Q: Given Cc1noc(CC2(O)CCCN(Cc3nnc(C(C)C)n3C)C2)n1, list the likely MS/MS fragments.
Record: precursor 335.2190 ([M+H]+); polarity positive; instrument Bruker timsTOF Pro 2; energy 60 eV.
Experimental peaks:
82.065 4 C5H8N+
94.065 5 C6H8N+
96.081 25 C6H10N+
110.097 6 C7H12N+
111.079 5 C7H11O+
112.076 100 C6H10NO+
126.091 3 C7H12NO+
126.103 12 C6H12N3+
Ion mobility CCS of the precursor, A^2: 181.0
